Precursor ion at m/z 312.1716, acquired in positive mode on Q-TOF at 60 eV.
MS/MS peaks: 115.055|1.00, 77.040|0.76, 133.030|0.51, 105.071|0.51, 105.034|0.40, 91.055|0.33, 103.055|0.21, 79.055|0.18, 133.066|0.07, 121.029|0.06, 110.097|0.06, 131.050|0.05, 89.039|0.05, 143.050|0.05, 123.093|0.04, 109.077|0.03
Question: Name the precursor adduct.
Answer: [M+H]+
Question: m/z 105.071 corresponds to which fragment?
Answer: C8H9+
Question: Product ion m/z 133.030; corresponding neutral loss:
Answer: C10H17N3
Question: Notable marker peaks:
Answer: 105.034 = benzoyl, 77.040 = phenyl
Question: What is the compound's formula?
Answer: C18H21N3O2
Question: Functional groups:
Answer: amide; benzene ring; pyrrolidine; imidazole
Question: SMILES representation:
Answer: Cn1ccnc1C1CCN(C(=O)c2ccccc2OC2CC2)C1
